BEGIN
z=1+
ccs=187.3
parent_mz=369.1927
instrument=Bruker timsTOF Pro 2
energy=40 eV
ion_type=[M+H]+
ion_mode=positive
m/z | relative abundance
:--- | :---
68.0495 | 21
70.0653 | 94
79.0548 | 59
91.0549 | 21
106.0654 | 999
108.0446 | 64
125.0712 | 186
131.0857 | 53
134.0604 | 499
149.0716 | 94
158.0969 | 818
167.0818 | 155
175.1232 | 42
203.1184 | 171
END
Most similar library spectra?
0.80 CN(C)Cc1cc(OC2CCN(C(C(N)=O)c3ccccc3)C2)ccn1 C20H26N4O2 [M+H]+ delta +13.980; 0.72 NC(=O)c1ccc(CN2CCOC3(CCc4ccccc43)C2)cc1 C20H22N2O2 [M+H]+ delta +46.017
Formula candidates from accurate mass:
C17H33FO3S2 (-0.2 ppm), C20H24N4O3 (+1.6 ppm), C13H21FN10O2 (+5.8 ppm), C8H21F5N10O (+9.3 ppm), C17H34Cl2N2S (+9.4 ppm); 59 CHNOPSFCl formulas within 10 ppm
So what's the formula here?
C20H24N4O3
Assigned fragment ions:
158.0969 C11H12N+; 134.0604 C8H8NO+; 106.0654 C7H8N+
To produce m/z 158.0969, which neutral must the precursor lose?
C9H13N3O3
Any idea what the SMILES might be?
CC(=O)NCc1cc(OC2CCN(C(C(N)=O)c3ccccc3)C2)ccn1
